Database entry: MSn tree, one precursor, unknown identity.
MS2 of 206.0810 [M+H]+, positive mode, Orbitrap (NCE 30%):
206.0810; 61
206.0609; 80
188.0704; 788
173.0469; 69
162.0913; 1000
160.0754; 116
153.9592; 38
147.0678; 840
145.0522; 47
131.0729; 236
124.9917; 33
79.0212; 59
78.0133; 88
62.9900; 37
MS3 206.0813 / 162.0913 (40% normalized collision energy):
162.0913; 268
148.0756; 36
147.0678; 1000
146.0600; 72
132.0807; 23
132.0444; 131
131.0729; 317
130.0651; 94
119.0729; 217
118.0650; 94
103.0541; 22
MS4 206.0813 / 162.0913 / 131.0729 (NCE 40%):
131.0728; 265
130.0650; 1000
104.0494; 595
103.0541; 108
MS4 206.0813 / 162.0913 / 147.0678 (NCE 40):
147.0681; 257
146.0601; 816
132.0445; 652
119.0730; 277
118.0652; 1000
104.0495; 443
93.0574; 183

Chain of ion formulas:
C11H12NO3+, minus CO2 gives C10H12NO+, minus CH3O gives C9H9N+
C11H12NO3+, minus CO2 gives C10H12NO+, minus CH3 gives C9H9NO+
Q: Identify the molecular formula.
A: C11H11NO3
Q: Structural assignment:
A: COc1ccc2[nH]c(C)c(C(=O)O)c2c1
